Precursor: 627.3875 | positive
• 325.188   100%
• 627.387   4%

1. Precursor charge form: [2M+Na]+
2. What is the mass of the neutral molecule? 302.1994
3. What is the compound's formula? C18H26N2O2
4. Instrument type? Bruker timsTOF Pro 2
5. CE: 20 eV
6. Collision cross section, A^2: 263.2
